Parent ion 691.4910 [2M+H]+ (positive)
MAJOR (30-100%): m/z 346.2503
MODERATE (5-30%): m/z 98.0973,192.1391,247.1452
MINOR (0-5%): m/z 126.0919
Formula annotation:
C20H31N3O2
Which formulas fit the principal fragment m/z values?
346.2503 C20H32N3O2+; 247.1452 C14H19N2O2+; 192.1391 C12H18NO+; 126.0919 C7H12NO+; 98.0973 C6H12N+
Note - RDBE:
7
Which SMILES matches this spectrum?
CCC1CCN(C(=O)NCc2ccc(OC3CCN(C)CC3)cc2)C1
Instrument:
Bruker timsTOF Pro 2
Energy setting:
stepped 20/40/60 eV
CCS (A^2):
282.0
